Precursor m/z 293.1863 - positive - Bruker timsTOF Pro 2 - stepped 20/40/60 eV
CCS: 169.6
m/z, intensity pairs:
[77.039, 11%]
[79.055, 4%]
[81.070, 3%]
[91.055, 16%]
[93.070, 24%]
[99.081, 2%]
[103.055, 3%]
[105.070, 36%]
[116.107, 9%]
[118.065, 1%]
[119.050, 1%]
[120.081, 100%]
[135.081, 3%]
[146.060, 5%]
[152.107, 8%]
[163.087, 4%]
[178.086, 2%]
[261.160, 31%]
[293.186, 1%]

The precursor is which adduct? [M+H]+
So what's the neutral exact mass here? 292.1787
Identify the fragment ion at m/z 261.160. C15H21N2O2+
List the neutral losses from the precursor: CH4O (methanol) to 261.160
Any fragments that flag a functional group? 91.055 = benzyl/tropylium; 77.039 = phenyl
Proposed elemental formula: C16H24N2O3
Number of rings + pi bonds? 6
Report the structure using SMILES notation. COCc1ccccc1CNC(=O)NC1CCOC(C)C1
